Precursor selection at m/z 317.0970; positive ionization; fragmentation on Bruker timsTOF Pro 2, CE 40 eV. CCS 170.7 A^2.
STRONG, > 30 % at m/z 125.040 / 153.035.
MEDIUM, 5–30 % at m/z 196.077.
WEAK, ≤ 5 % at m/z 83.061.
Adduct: [M+H]+
Neutral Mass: 316.0893
Precursor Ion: C13H18FN2O4S+
Fragments: 196.077 C10H11FNO2+; 153.035 C8H6FO2+; 125.040 C7H6FO+; 83.061 C4H7N2+
Formula: C13H17FN2O4S
Rdbe: 6
Groups: carboxylic acid; tertiary amine; sulfonamide; benzene ring; piperazine; aryl fluoride
Smiles: S(C)(=O)(=O)N1CCN(Cc2ccc(C(=O)O)cc2F)CC1
